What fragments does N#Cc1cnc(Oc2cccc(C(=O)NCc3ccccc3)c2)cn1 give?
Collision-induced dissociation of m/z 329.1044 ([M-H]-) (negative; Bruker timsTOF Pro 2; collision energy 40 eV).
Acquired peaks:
above 30% of base peak: m/z 116.0252,120.0209 [C5H2N3O-],194.0361 [C11H4N3O-],196.0517 [C11H6N3O-],222.0311 [C12H4N3O2-],223.0384 [C12H5N3O2-],237.0417 [C12H5N4O2-],250.0876,275.0829
5-30%: m/z 118.0301 [C7H4NO-],166.0407 [C10H4N3-],235.0635 [C13H7N4O-]
